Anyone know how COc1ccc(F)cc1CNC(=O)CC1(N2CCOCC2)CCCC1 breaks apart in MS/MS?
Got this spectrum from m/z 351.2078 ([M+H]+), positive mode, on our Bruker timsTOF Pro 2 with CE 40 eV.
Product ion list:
Product m/z | Relative intensity
154.1232 | 100
139.0558 | 31
109.0453 | 9
88.0761 | 7
111.0609 | 3
